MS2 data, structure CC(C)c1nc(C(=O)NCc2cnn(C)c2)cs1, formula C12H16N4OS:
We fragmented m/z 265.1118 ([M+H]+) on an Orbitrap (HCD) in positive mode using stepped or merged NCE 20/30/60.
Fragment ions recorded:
Tall (above 30% of base peak): 95.0602. Medium (5-30%): 54.0336,172.0428,183.0588. Short (below 5%): 42.0337,68.0492,265.1119.
